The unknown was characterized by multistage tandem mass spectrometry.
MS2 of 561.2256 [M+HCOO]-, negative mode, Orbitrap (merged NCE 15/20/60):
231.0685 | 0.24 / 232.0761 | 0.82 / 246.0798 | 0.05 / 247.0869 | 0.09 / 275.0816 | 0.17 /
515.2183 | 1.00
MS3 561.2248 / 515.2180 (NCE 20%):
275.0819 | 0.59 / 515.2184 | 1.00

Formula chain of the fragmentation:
C32H29N6O4-, minus CH2O2 gives C31H27N6O2-
Composition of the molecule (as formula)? C31H28N6O2. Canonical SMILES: Cn1cnc(Cn2ccc3ccc(CNCc4[nH]c5ccccc5c4C4NC(=O)c5ccc(O)cc54)cc32)c1.
